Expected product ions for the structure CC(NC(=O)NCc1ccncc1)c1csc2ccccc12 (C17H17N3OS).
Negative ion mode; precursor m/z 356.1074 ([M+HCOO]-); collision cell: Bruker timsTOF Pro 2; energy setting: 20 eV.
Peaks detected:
310.101:999(C17H16N3OS-) 176.054:837(C10H10NS-) 267.097:152
